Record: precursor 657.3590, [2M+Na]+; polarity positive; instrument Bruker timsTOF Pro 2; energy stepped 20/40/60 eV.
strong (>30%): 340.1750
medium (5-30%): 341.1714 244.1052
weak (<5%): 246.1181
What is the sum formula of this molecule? C16H23N5O2
Label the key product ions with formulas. 340.1750 C16H23N5NaO2+
Double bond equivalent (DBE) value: 8
